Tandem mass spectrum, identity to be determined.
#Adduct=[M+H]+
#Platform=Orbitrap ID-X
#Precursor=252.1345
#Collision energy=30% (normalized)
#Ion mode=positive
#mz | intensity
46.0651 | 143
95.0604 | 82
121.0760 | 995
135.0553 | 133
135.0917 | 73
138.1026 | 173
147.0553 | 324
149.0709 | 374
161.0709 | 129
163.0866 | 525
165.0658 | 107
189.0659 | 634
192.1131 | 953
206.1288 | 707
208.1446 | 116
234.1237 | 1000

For [M+H]+ the neutral molecule weighs 252.1345 - 1.0073 = 251.1272.
For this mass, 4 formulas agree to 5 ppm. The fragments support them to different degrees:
C12H17N3O3 +0.9 ppm, 90%
C10H19F2N3S +1.8 ppm, 6%
C9H18FN3O4 -3.6 ppm, 2%
C7H18ClN7O +4.3 ppm, 2%
Anyone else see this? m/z 234.1237 fits C12H16N3O2+ from C12H17N3O3 but nothing from C10H19F2N3S.
Fragments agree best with C12H17N3O3, which has 6 rings plus double bonds and a +0.9 ppm error.
Identify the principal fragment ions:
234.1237 C12H16N3O2+, loss of water (H2O)
206.1288 C11H16N3O+, loss of formic acid (or H2O + CO) (CH2O2)
192.1131 C10H14N3O+, loss of C2H4O2
189.0659 C10H9N2O2+, loss of C2H9NO
163.0866 C9H11N2O+, loss of C3H7NO2
149.0709 C8H9N2O+, loss of C4H9NO2
121.0760 C7H9N2+, loss of C5H9NO3
Answer: C12H17N3O3, CCN1C(=O)CCC(C(=O)O)C1c1cnn(C)c1
